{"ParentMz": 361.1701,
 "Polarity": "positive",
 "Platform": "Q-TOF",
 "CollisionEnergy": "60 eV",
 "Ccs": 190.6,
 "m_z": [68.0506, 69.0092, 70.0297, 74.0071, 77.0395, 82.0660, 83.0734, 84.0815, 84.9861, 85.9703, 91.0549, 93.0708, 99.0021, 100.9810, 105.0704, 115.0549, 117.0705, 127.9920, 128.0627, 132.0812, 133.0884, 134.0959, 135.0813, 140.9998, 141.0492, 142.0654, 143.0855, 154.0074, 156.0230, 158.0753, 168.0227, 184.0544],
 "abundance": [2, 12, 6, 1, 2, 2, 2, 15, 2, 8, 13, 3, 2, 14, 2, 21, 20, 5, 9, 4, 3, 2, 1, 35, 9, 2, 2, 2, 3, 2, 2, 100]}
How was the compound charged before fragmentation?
[M+H]+
Formula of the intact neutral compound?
C18H24N4O2S
Which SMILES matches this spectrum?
CCCCc1nnc(NC(=O)N2CCOC(C)(c3ccccc3)C2)s1
